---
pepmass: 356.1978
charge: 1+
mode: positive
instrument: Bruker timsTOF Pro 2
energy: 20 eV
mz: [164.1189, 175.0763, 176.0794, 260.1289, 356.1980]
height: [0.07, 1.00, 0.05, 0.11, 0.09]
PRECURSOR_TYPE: [M+H]+. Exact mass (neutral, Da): 355.1896. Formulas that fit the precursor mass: C20H25N3O3 (+2.6 ppm), C10H23F6N7 (-3.9 ppm), C18H24F3N3O (+9.5 ppm), C17H27ClFN5 (-9.5 ppm); 42 CHNOPSFCl formulas within 10 ppm. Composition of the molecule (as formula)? C20H25N3O3. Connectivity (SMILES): COc1ccc(C(=O)NC2CCOC2c2cn(C)nc2C)cc1C1CC1.
